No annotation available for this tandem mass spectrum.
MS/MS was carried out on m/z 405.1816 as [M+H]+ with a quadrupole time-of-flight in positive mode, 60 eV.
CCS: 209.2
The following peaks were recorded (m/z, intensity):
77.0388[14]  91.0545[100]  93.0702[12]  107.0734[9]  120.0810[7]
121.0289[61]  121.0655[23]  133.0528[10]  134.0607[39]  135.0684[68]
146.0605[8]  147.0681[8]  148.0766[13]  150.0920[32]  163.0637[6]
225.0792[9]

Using [M+H]+, the arithmetic 405.1816 - 1.0073 gives 404.1743 Da for M.
10 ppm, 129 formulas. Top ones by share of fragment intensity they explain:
C17H24N8O2S +0.1 ppm, 100%
C17H30ClN4O3P -0.2 ppm, 100%
C21H25FN2O5 -1.1 ppm, 100%
C24H24N2O4 +1.8 ppm, 100%
C14H22F2N8O4 +2.8 ppm, 100%
Tie-break: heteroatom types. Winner C24H24N2O4 (+1.8 ppm, RDBE 14); runner-up C17H24N8O2S needs more element kinds.
Peak-by-peak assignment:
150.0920 C9H12NO+, loss of C15H13NO3
135.0684 C8H9NO+, loss of C16H16NO3
134.0607 C8H8NO+, loss of C16H17NO3
121.0289 C7H5O2+, loss of C17H20N2O2
91.0545 C7H7+, loss of C17H18N2O4; benzyl/tropylium
Result: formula C24H24N2O4, SMILES COc1ccc(C)cc1NC(=O)COc1ccccc1C(=O)NCc1ccccc1
